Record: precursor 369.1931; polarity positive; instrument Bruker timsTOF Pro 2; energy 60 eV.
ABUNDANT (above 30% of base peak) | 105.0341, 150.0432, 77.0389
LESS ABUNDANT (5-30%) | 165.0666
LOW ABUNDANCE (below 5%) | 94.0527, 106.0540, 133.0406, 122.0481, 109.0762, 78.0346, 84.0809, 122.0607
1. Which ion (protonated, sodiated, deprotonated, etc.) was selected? [M+H]+
2. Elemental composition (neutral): C20H24N4O3
3. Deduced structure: COc1ncc(C)cc1NC(=O)N1CCC(NC(=O)c2ccccc2)CC1
4. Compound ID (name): 4-benzamido-N-(2-methoxy-5-methylpyridin-3-yl)piperidine-1-carboxamide
